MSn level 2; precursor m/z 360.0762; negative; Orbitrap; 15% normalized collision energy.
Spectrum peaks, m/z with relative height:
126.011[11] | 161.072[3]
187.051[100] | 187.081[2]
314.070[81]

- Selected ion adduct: [M+HCOO]-
- Which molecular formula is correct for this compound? C16H14ClN3O2
- Moieties: lactam; urea; benzene ring; aryl chloride
- What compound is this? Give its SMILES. CN1C(=O)Cc2cc(NC(=O)Nc3cccc(Cl)c3)ccc21
